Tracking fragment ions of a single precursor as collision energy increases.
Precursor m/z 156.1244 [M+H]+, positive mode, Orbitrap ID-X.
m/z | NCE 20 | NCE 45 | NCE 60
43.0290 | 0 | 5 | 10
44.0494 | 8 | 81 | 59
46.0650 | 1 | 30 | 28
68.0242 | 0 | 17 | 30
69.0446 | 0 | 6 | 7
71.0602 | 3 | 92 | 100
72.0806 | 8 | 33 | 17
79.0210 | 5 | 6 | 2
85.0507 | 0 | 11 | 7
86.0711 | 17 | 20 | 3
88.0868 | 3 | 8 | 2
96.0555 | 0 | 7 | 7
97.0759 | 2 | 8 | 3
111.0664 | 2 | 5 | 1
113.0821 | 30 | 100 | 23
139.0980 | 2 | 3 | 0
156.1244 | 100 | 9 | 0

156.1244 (C6H14N5+) is most intense at low collision energy but is overtaken by 71.0602 (C3H7N2+) at high collision energy.
1. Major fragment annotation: 113.0821 C4H9N4+; 86.0711 C3H8N3+; 85.0507 C2H5N4+; 71.0602 C3H7N2+; 68.0242 C2H2N3+; 46.0650 C2H8N+; 44.0494 C2H6N+; 43.0290 CH3N2+
2. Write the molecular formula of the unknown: C6H13N5
3. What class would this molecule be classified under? Triazines / Aminotriazines
4. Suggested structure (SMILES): N(C)(C)C1=NC(C)N=C(N)N1
